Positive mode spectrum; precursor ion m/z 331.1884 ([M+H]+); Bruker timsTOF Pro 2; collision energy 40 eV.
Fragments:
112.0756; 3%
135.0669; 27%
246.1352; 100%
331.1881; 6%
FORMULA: C16H22N6O2
NAME: N-cyclopropyl-2-hydroxy-2-(1-{2-methyl-[1,2,4]triazolo[1,5-b]pyridazin-6-yl}piperidin-4-yl)acetamide
SMILES: Cc1nc2ccc(N3CCC(C(O)C(=O)NC4CC4)CC3)nn2n1
